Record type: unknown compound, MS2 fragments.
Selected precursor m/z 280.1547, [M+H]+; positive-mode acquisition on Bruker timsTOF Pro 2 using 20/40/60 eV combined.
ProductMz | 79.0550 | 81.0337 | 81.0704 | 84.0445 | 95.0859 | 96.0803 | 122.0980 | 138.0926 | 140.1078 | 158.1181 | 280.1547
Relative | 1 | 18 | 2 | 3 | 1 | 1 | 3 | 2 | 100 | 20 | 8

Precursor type [M+H]+; M(neutral) = 280.1547 - 1.0073 = 279.1474 Da.
Accurate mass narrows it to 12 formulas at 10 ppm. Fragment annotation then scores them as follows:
C8H21N7O2S -1.1 ppm, 100%
C15H21NO4 +1.3 ppm, 100%
C9H22N5O3P +5.0 ppm, 100%
C8H18FN7O3 +6.8 ppm, 100%
Tie-break: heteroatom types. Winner C15H21NO4 (+1.3 ppm, RDBE 6); runner-up C8H21N7O2S needs more element kinds.
Taking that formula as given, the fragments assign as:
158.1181 C8H16NO2+, loss of C7H6O2
140.1078 C8H14NO+, loss of C7H8O3
81.0337 C5H5O+, loss of C10H17NO3
Compound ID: 3-{1-[3-(furan-2-yl)propanoyl]piperidin-2-yl}propanoic acid; molecular formula C15H21NO4; SMILES C1(CCC(=O)O)CCCCN1C(=O)CCc1ccco1
